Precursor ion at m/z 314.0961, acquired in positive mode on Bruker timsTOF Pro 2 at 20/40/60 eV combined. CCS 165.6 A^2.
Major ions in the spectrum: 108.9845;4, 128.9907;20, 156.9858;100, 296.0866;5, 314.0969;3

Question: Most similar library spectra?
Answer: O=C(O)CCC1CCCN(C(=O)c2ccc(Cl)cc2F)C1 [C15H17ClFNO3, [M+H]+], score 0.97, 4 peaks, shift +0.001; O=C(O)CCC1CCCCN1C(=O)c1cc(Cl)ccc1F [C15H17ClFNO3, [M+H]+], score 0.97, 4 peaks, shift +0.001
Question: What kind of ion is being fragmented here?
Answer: [M+H]+
Question: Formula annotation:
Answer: C15H17ClFNO3
Question: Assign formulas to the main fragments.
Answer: 296.0866 C15H16ClFNO2+; 156.9858 C7H3ClFO+; 128.9907 C6H3ClF+
Question: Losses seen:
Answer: H2O (water) to 296.0866
Question: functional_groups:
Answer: carboxylic acid, amide, benzene ring, piperidine, aryl fluoride, aryl chloride
Question: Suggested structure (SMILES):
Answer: C(CC1CCCCN1C(=O)c1ccc(Cl)cc1F)C(=O)O
